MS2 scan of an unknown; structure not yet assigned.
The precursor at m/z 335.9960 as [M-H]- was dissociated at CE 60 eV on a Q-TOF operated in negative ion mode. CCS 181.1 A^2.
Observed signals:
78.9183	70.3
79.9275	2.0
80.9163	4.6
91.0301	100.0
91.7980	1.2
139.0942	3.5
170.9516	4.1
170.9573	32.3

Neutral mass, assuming [M-H]-: 335.9960 + 1.0073 = 337.0033 Da.
Elemental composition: C11H11BrF3N3O, -1.4 ppm, RDBE 6.
Explaining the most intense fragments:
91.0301 C5H3N2-, loss of C6H7BrF3NO
78.9183 Br-, loss of C11H10F3N3O; bromide
Substructure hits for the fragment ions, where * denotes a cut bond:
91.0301 *Nc1ccncc1*
Best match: c1cc(NC(=O)NC2(C(F)(F)F)CCC2)c(Br)cn1 [C11H11BrF3N3O]
